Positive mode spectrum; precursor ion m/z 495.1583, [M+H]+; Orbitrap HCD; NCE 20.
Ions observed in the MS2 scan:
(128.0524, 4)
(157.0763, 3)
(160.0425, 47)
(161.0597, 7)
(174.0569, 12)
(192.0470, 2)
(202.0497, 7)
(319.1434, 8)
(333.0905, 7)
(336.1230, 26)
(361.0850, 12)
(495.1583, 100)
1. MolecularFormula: C26H26N2O6S
2. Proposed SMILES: CC1(C)SC2C(NC(=O)C(C(=O)Oc3ccc4c(c3)CCC4)c3ccccc3)C(=O)N2C1C(=O)O
3. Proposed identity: Carindacillin
